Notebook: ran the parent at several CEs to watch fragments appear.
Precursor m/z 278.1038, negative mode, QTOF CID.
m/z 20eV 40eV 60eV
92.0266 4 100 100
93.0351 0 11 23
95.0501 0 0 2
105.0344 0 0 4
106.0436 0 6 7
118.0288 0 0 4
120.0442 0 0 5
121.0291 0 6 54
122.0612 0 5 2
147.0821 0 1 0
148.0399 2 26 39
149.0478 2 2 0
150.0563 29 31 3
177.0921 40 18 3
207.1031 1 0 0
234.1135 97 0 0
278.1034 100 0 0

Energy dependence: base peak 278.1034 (C14H16NO5-) at low CE -> 92.0266 (C6H4O-) at high CE.
Question: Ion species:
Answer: [M-H]-
Question: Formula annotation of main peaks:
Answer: 234.1135 C13H16NO3-; 177.0921 C11H13O2-; 150.0563 C8H8NO2-; 148.0399 C8H6NO2-; 121.0291 C7H5O2-; 93.0351 C6H5O-; 92.0266 C6H4O-
Question: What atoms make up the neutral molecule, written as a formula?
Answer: C14H17NO5
Question: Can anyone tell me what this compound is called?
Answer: 2-({3-[(oxolan-2-yl)methoxy]phenyl}formamido)acetic acid
Question: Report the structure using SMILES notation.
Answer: O=C(O)CNC(=O)c1cccc(OCC2CCCO2)c1
